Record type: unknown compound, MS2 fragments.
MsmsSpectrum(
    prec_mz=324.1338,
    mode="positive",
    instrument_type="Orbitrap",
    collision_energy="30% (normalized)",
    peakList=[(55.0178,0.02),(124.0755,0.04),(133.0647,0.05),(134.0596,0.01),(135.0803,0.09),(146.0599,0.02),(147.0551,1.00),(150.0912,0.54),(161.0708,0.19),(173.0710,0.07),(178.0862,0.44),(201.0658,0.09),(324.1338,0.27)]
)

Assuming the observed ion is [M+H]+, M is 324.1338 - 1.0073 = 323.1265 Da.
We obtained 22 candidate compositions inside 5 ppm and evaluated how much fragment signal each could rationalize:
C13H18ClN7O +1.2 ppm, 100%
C18H17N3O3 -1.4 ppm, 100%
C12H18N7O2P +1.7 ppm, 100%
C11H14FN9O2 +3.3 ppm, 100%
Tied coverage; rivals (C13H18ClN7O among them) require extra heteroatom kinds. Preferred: C18H17N3O3, -1.4 ppm, RDBE 12.
Major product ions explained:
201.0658 C11H9N2O2+, loss of C7H9NO
178.0862 C10H12NO2+, loss of C8H6N2O
173.0710 C10H9N2O+, loss of C8H9NO2
161.0708 C9H9N2O+, loss of C9H9NO2
150.0912 C9H12NO+, loss of C9H6N2O2
147.0551 C8H7N2O+, loss of C10H11NO2
133.0647 C9H9O+, loss of C9H9N3O2
124.0755 C7H10NO+, loss of C11H8N2O2
Here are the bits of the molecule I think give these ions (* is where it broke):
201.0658 *C(=O)C(C)n1cnc2ccccc2c1=O
178.0862 *C(C)C(=O)Nc1ccccc1OC
173.0710 *C(C)n1cnc2ccccc2c1=O
161.0708 *C(*)n1cnc2ccccc2c1=O
Which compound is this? N-(2-methoxyphenyl)-2-(4-oxoquinazolin-3(4H)-yl)propanamide, C18H17N3O3, SMILES COc1ccccc1NC(=O)C(C)n1cnc2ccccc2c1=O.
